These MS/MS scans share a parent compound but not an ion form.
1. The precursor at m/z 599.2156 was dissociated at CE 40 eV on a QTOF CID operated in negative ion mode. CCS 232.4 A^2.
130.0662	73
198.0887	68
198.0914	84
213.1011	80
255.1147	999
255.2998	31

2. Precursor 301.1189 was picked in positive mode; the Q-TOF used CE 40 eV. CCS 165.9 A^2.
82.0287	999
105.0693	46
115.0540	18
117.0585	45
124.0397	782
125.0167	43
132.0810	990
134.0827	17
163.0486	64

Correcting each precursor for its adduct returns 300.1114 from 599.2156 as [2M-H]-; 300.1116 from 301.1189 as [M+H]+.
Suggest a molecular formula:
C16H16N2O4
Which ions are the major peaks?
from the [2M-H]- precursor, 255.1147 C15H15N2O2-, 130.0662 C9H8N-
Annotated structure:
Cc1noc(C)c1C(=O)N1CCc2ccccc2C1C(=O)O
